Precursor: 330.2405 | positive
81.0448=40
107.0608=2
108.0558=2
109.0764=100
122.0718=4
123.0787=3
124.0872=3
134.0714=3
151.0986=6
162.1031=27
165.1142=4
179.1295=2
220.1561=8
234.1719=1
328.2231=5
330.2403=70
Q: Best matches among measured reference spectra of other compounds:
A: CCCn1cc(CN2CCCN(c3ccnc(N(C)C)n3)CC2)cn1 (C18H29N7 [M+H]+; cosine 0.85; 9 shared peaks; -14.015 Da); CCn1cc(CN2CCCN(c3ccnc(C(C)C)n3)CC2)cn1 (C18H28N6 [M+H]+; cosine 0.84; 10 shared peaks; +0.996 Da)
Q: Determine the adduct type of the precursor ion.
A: [M+H]+
Q: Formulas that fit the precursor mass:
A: C19H30F3N (+0.6 ppm), C17H27N7 (+1.3 ppm), C14H28FN7O (-2.2 ppm), C11H29F2N7O2 (-5.6 ppm), C21H31NO2 (-6.9 ppm); 10 CHNOPSFCl formulas within 10 ppm
Q: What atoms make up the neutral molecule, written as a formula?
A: C17H27N7
Q: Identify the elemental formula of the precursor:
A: C17H28N7+
Q: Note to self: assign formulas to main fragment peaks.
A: 162.1031 C9H12N3+; 109.0764 C6H9N2+; 81.0448 C4H5N2+
Q: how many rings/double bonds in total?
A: 8
Q: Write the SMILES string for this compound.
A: CCn1cc(CN2CCCN(c3ccnc(N(C)C)n3)CC2)cn1
Q: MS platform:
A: Bruker timsTOF Pro 2
Q: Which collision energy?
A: 20/40/60 eV combined
Q: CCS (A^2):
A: 178.6
